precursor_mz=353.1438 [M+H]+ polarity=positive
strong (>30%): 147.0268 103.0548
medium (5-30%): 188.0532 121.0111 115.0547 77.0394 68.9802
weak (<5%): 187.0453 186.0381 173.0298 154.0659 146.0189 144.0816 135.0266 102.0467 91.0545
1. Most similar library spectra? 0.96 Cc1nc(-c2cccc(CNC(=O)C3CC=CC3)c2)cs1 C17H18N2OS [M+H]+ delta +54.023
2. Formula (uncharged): C19H20N4OS
3. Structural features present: amide; benzene ring; thiazole; alkyne
4. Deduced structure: C#CCCC1(CCC(=O)NCc2cccc(-c3csc(C)n3)c2)N=N1
5. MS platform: Bruker timsTOF Pro 2
6. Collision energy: 60 eV
7. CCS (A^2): 176.0
